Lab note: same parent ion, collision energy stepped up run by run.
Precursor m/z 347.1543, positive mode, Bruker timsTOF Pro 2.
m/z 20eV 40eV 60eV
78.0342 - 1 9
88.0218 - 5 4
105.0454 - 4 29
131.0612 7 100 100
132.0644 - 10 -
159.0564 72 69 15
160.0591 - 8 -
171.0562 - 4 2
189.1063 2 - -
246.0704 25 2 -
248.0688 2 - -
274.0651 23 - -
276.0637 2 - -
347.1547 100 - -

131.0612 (C8H7N2+) becomes the base peak at high energy, while 347.1547 (C17H23N4O2S+) holds that role at low energy.
Give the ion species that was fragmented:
[M+H]+
Empirical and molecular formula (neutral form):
C17H22N4O2S
In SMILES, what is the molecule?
CN(C(=O)C1CSCN1C(=O)Cc1cn2ccccc2n1)C(C)C
